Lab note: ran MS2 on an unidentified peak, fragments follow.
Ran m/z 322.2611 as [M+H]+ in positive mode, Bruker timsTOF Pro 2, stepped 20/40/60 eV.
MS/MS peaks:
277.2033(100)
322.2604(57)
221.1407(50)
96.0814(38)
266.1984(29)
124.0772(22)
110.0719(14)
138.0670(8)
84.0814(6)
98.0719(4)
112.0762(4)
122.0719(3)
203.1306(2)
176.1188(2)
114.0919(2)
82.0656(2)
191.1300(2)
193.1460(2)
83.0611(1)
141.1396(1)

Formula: C17H31N5O
Smiles: Cc1cc(NC(=O)CN2CCCC(N(C)C)C2)n(C(C)(C)C)n1
Name: N-(1-tert-butyl-3-methyl-1H-pyrazol-5-yl)-2-[3-(dimethylamino)piperidin-1-yl]acetamide
